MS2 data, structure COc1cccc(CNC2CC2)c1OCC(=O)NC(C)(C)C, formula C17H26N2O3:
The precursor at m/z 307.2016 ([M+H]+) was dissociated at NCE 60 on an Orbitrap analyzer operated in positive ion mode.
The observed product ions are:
≤ 5 %: 176.071 [C10H10NO2+]	91.054 [C7H7+]	81.070 [C6H9+]	151.086
5–30 %: 178.097	149.059 [C9H9O2+]	109.064 [C7H9O+]	235.119 [C13H17NO3+]	57.070 [C4H9+]	194.081 [C10H12NO3+]	134.060 [C8H8NO+]	165.054 [C9H9O3+]	162.055 [C9H8NO2+]
> 30 %: 137.059 [C8H9O2+]
